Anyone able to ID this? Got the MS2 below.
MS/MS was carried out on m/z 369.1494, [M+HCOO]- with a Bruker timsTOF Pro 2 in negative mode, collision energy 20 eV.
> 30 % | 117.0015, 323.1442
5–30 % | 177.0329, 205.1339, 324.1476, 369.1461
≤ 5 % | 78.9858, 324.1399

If [M+HCOO]- is correct, the neutral compound is 369.1494 - 44.9982 = 324.1512 Da.
A 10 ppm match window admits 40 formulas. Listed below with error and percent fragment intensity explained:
C16H24N2O3S +1.3 ppm, 100%
C14H21FN6S -6.3 ppm, 100%
C14H23F3N2OS +8.9 ppm, 100%
C12H20N8OS +9.6 ppm, 100%
Explained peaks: C16H24N2O3S ties C14H21FN6S. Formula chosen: C16H24N2O3S (+1.3 ppm, RDBE 6).
MS2 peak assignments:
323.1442 C16H23N2O3S-, loss of formic acid from the adduct (CH2O2)
205.1339 C12H17N2O-, loss of C5H8O4S
177.0329 C5H9N2O3S-, loss of C12H16O2
117.0015 C4H5O2S-, loss of C13H20N2O3
78.9858 CH3O2S-, loss of C16H22N2O3
Output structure Cc1cc(C)cc(CC(C)NC(=O)NC2CCS(=O)(=O)C2)c1, formula C16H24N2O3S.
